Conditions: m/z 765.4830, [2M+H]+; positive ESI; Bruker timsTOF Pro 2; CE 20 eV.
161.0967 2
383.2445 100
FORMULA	C22H30N4O2
FRAGMENTS	383.2445 C22H31N4O2+
SMILES	Cc1c(C2C(CNCc3cccc4c3OC(C)(C)C4)CC(=O)N2C)cnn1C
